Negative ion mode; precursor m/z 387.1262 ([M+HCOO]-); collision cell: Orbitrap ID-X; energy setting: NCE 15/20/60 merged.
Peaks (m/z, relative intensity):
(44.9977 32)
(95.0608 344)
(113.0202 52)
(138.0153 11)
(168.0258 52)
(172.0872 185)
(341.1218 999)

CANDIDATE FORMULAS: C8H14F4N10O (-2.4 ppm), C18H16F2N4O (-3.6 ppm), C18H21F3OS (+4.3 ppm), C16H24ClN2O2P (+4.7 ppm), C13H22N6OS2 (-4.8 ppm); 35 CHNOPSFCl formulas within 5 ppm
FORMULA: C18H16F2N4O
PRECURSOR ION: C19H17F2N4O3-
NEUTRAL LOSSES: CH2O2 (formic acid from the adduct) to 341.1218
GROUPS: amide; benzene ring; pyridine; pyrazole; aryl fluoride
SMILES: Cc1cc(C)n(-c2ccc(C(=O)NCc3cc(F)cc(F)c3)cn2)n1
NAME: N-[(3,5-DIFLUOROPHENYL)METHYL]-6-(3,5-DIMETHYL-1H-PYRAZOL-1-YL)PYRIDINE-3-CARBOXAMIDE
